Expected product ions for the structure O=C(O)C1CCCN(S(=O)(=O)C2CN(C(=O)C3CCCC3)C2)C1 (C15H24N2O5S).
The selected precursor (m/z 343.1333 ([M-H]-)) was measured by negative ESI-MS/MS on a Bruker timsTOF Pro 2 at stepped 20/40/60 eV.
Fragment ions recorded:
big peaks (over 30%): 343.1340 [C15H23N2O5S-] 299.1438 [C14H23N2O3S-] | mid-size peaks (5 to 30%): 235.1818 167.1192 148.0442 [C5H10NO2S-] 112.0771 [C6H10NO-] 64.9713 [HO2S-] 63.9636 [O2S-] | small peaks (up to 5%): 203.0862 [C8H15N2O2S-]
CCS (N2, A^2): 182.5
